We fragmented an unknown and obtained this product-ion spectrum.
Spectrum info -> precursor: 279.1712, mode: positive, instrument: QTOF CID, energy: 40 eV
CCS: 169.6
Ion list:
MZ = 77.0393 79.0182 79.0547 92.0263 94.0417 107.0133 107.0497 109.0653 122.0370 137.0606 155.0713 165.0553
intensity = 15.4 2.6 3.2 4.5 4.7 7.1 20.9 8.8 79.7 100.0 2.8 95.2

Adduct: [M+H]+
Neutral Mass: 278.1630
Fragments: 165.0553 C9H9O3+; 137.0606 C8H9O2+; 122.0370 C7H6O2+; 109.0653 C7H9O+; 107.0497 C7H7O+; 94.0417 C6H6O+; 92.0263 C6H4O+; 77.0393 C6H5+
Formula: C15H22N2O3
Rdbe: 6
Smiles: CNCC1CCN(C(=O)c2cc(OC)cc(OC)c2)C1
